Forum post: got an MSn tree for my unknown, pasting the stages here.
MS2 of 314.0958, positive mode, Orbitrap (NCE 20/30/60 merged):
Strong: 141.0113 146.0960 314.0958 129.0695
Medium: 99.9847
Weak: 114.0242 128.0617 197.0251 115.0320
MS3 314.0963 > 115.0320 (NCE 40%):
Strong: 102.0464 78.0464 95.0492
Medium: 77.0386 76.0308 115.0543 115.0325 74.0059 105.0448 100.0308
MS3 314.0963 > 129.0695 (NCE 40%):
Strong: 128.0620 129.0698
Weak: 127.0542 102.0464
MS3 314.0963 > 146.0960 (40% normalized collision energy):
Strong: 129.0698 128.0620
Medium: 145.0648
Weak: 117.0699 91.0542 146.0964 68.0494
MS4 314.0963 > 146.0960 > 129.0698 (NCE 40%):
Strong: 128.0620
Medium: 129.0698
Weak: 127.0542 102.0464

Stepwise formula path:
C16H16N3O2S+ -(C12H9NO2)-> C4H7N2S+
C16H16N3O2S+ -(C6H7N3O2S)-> C10H9+
C16H16N3O2S+ -(C6H4N2O2S)-> C10H12N+ -(H3N)-> C10H9+
Adduct	[M+H]+
Formula	C16H15N3O2S
Name	(5S,7aS)-2-(3-methyl-1,2-thiazol-5-yl)-5-phenyl-hexahydro-1H-pyrrolo[1,2-c]imidazole-1,3-dione
Smiles	Cc1cc(N2C(=O)C3CCC(c4ccccc4)N3C2=O)sn1
